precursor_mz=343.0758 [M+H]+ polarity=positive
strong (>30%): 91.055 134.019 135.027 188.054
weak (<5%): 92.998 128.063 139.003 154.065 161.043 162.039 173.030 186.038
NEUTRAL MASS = 342.0674
CANDIDATE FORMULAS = C17H14N2O4S (+3.2 ppm), C9H19ClN6O2S2 (-4.2 ppm), C9H19Cl2F3N4S (+7.5 ppm); 112 CHNOPSFCl formulas within 10 ppm
FORMULA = C17H14N2O4S
FRAGMENTS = 188.054 C11H10NS+
SMILES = CC(NC(=O)c1cc(C(=O)O)co1)c1nc(-c2ccccc2)cs1
INSTRUMENT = Bruker timsTOF Pro 2
COLLISION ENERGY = 60 eV
CCS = 181.8
